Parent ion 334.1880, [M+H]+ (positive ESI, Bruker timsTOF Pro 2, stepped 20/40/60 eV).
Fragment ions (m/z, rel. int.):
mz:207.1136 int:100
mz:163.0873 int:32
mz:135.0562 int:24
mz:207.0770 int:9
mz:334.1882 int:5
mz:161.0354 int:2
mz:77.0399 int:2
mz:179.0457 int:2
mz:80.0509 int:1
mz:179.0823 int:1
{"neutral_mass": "333.1801", "precursor_ion": "C16H24N5O3+", "fragments": "207.1136 C11H15N2O2+, 163.0873 C9H11N2O+, 135.0562 C7H7N2O+", "formula": "C16H23N5O3", "rdbe": "8", "groups": "amide; pyrazole", "smiles": "CCn1nc(C(=O)N(C)Cc2nc(C)no2)c2c1C(C)OC(C)C2"}
